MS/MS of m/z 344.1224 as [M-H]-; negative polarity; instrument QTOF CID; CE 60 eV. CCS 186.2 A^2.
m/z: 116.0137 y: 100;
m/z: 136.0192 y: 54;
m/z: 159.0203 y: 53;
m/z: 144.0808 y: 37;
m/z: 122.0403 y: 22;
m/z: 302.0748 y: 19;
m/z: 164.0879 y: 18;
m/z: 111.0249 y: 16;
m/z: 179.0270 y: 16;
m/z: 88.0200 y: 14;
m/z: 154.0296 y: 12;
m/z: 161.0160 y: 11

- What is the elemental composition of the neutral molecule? C18H17F2N3O2
- Write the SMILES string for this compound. NC(=O)c1ccc(NC(=O)c2ccc(N3CCCC3)c(F)c2)cc1F
